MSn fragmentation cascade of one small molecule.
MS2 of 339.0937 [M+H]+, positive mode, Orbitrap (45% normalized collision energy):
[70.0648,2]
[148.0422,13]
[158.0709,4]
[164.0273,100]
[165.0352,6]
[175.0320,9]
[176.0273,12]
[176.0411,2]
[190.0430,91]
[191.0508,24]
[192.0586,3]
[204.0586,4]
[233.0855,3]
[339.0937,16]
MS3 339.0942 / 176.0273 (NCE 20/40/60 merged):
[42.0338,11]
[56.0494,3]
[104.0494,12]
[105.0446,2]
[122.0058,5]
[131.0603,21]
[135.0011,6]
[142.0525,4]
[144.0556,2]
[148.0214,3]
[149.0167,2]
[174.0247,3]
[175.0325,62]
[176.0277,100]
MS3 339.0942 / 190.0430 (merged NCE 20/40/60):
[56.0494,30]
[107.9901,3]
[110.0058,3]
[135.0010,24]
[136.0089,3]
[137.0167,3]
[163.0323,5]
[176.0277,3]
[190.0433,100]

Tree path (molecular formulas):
C14H19N4O2S2+, minus C6H13NO2S gives C8H6N3S+
C14H19N4O2S2+, minus C5H11NO2S gives C9H8N3S+
{"formula": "C14H18N4O2S2", "smiles": "CN(CC1CN(c2ncnc3ccsc23)C1)S(=O)(=O)C1CC1", "name": "N-methyl-N-[(1-{thieno[3,2-d]pyrimidin-4-yl}azetidin-3-yl)methyl]cyclopropanesulfonamide"}
